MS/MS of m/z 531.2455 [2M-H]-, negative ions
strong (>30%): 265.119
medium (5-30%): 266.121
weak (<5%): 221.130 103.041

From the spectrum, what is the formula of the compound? C13H18N2O4
Fragment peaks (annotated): 265.119 C13H17N2O4-, 221.130 C12H17N2O2-
Substructure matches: carboxylic acid; amide; piperidine
Which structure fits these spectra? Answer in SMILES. Cc1noc(C)c1C(=O)N1CC(C(=O)O)CCC1C
Instrument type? Bruker timsTOF Pro 2
CE: 20 eV
Collision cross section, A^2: 226.1
